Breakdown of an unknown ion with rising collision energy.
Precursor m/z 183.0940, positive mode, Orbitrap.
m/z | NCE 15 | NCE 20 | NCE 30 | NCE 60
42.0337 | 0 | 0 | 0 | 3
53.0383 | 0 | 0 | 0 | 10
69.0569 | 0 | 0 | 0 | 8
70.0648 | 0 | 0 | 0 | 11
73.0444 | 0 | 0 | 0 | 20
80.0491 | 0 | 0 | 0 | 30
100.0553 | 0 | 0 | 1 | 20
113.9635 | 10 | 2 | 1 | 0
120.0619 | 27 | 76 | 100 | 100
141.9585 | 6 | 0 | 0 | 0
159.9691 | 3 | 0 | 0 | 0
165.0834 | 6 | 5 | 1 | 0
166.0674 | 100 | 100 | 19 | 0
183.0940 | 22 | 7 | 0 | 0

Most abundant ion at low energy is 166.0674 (C6H10F2NO2+); at high energy it is 120.0619 (C5H8F2N+).
Q: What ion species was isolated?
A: [M+H]+
Q: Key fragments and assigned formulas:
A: 166.0674 C6H10F2NO2+, 120.0619 C5H8F2N+, 100.0553 C5H7FN+, 80.0491 C5H6N+, 70.0648 C4H8N+
Q: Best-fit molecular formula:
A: C6H12F2N2O2
Q: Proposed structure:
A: O=C(O)C(N)(CCCN)C(F)F
Q: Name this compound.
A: Eflornithine
